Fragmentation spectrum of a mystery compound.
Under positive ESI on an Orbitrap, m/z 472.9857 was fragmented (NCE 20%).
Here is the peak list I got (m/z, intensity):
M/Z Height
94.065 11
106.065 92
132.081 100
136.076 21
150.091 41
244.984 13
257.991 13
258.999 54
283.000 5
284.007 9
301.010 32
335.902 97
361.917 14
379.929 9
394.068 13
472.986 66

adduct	[M+H]+
precursor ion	C21H19Br2N2O+
formula	C21H18Br2N2O
rdbe	13
class	Benzenoids > Benzene and substituted derivatives > Biphenyls and derivatives
groups	alcohol, aniline nitrogen, benzene ring, indole, aryl bromide
name	P7C3
smiles	OC(CNc1ccccc1)Cn1c2ccc(Br)cc2c2cc(Br)ccc21
